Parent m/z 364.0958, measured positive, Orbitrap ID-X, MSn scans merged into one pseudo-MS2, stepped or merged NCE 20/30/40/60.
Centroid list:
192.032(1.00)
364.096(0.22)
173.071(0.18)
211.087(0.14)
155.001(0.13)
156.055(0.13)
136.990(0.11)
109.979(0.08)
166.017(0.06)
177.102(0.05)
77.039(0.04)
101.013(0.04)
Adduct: [M+H]+
Formula: C19H14ClN5O
Smiles: c1(Cl)cc(C#N)cnc1N1CC(n2nc(-c3ccccc3)ccc2=O)C1
